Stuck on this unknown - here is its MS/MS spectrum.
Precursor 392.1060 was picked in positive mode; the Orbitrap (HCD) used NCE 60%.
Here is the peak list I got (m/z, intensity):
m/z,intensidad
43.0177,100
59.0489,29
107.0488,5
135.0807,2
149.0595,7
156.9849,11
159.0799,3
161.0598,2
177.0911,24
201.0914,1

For [M+H]+ the neutral molecule weighs 392.1060 - 1.0073 = 391.0987.
Elemental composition C20H19ClFNO4 (+0.2 ppm, RDBE 11), picked from 74 formulas within 5 ppm.
Sub-formulas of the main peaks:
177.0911 C11H13O2+, loss of C9H7ClFNO2
156.9849 C7H3ClFO+, loss of C13H17NO3
149.0595 C9H9O2+, loss of C11H11ClFNO2
107.0488 C7H7O+, loss of C13H13ClFNO3
59.0489 C3H7O+, loss of C17H13ClFNO3
43.0177 C2H3O+, loss of C18H17ClFNO3
Give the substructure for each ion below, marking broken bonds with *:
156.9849 *C(=O)c1ccc(F)c(Cl)c1
59.0489 *OC(*)(C)C
Pretty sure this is Tonabersat, C20H19ClFNO4, SMILES O1c2ccc(C(C)=O)cc2C(NC(=O)c2ccc(F)c(Cl)c2)C(O)C1(C)C.
Which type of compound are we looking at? Benzopyrans / 1-benzopyrans
